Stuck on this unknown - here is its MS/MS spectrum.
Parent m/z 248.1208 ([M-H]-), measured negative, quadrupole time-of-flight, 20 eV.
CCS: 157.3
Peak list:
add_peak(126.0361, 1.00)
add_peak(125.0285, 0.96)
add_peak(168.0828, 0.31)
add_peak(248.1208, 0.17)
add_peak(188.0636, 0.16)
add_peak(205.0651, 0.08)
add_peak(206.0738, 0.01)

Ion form [M-H]-; neutral M computed as 248.1208 + 1.0073 = 249.1281.
Accurate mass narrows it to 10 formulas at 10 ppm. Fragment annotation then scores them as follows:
C13H16FN3O +1.3 ppm, 100%
C10H17F2N3O2 -3.2 ppm, 96%
C16H15N3 +5.9 ppm, 100%
C6H13F2N9 +7.5 ppm, 100%
C8H19N5O2S +8.6 ppm, 100%
Coverage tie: C13H16FN3O and C16H15N3. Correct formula C13H16FN3O, mass error +1.3 ppm, RDBE 7.
Fragment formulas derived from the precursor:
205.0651 C10H8FN3O-, loss of C3H7
188.0636 C10H7FN3-, loss of C3H8O
168.0828 C9H11FNO-, loss of C4H4N2
126.0361 C6H5FNO-, loss of C7H10N2
125.0285 C6H4FNO-, loss of C7H11N2
It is 4-fluoro-N-[(1H-imidazol-2-yl)methyl]-2-propoxyaniline, C13H16FN3O; SMILES string CCCOc1cc(F)ccc1NCc1ncc[nH]1.
